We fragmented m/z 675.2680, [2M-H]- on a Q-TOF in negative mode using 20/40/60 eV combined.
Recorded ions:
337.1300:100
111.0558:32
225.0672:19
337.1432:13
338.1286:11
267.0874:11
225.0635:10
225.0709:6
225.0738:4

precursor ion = C36H35N8O6-
fragments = 337.1300 C18H17N4O3-, 225.0672 C13H9N2O2-, 111.0558 C5H7N2O-
formula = C18H18N4O3
groups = amide, benzene ring, pyridine
smiles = CCCc1nc(C(NC(=O)c2ccc(O)nc2)c2ccccc2)no1
